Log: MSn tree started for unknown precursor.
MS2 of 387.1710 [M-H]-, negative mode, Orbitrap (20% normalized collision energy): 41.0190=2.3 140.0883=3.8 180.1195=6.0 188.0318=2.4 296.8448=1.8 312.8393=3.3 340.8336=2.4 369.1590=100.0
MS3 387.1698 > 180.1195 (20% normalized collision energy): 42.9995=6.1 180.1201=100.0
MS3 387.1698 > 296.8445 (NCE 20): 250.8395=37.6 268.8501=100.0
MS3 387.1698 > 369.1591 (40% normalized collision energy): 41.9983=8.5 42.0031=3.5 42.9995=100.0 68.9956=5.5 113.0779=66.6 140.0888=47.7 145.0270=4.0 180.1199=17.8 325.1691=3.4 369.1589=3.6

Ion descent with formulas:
C17H23BF3N2O4- -(H2O)-> C17H21BF3N2O3-
1. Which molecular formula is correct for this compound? C17H24BF3N2O4
2. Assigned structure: CC(C)CC(NC(=O)C(C)(C)NC(=O)c1ccccc1C(F)(F)F)B(O)O
